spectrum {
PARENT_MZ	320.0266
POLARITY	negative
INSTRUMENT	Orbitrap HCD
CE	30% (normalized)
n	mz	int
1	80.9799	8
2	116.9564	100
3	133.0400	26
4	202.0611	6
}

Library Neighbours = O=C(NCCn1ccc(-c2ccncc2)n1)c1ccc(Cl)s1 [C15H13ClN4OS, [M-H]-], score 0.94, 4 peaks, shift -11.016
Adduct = [M-H]-
Formula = C14H12ClN3O2S
Smiles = c1cocc1-c1cnn(CCNC(=O)c2ccc(Cl)s2)c1
